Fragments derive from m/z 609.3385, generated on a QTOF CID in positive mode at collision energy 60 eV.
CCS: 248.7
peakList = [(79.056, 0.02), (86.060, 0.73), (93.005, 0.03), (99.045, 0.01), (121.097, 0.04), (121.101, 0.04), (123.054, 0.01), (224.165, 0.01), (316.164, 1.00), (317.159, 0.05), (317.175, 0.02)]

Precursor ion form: [2M+Na]+. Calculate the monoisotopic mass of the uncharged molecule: 293.1739. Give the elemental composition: C15H23N3O3. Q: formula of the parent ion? C30H46N6NaO6+. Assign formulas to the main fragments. 316.164 C15H23N3NaO3+; 121.101 C9H13+; 93.005 C2H2N2NaO+; 86.060 C4H8NO+. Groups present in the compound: amide, morpholine. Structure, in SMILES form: O=C(CCC1CCCCC1)N1CCOCC1c1ncon1.
